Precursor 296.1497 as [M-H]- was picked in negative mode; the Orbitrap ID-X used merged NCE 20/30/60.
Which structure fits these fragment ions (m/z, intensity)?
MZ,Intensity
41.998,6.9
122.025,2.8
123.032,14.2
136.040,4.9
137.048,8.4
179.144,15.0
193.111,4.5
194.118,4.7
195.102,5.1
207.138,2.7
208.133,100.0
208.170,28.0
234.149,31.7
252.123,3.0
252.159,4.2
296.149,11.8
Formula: C15H23NO5
Smiles: CCCCCCC1=C(C)C(=O)N(C(C(=O)O)C(C)O)C1=O
